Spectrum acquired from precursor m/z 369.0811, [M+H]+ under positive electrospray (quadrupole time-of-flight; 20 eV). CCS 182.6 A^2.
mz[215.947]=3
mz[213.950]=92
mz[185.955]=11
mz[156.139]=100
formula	C16H21BrN2O3
fragments	213.950 C7H5BrNO2+; 185.955 C6H5BrNO+; 156.139 C9H18NO+
name	5-bromo-1-(2-{2-ethoxy-6-azaspiro[3.4]octan-6-yl}-2-oxoethyl)-1,2-dihydropyridin-2-one
smiles	CCOC1CC2(CCN(C(=O)Cn3cc(Br)ccc3=O)C2)C1
